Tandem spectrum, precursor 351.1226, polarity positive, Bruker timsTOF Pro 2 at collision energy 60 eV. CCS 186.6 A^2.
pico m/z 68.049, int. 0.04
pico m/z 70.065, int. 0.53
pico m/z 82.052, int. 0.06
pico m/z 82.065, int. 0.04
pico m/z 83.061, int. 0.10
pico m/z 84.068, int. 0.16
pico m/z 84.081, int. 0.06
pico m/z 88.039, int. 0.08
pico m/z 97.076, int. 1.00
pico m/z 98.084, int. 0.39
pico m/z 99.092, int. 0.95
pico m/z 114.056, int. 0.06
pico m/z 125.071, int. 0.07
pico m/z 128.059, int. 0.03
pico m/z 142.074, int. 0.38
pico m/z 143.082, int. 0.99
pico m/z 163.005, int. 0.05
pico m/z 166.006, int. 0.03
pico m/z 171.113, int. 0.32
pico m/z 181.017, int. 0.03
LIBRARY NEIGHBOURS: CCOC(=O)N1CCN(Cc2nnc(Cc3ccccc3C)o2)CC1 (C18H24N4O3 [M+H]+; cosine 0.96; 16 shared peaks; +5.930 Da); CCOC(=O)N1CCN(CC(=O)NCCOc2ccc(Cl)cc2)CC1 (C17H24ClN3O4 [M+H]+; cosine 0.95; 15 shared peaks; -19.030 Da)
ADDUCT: [M+H]+
FORMULA: C16H19ClN4O3
GROUPS: tertiary amine; carbamate; benzene ring; piperazine; pyrimidine; aryl chloride
SMILES: CCOC(=O)N1CCN(Cc2nc3ccc(Cl)cc3c(=O)[nH]2)CC1
